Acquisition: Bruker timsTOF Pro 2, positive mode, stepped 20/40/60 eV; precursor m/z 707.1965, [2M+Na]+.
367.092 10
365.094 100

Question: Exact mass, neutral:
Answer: 342.1038
Question: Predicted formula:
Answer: C18H18N2O3S
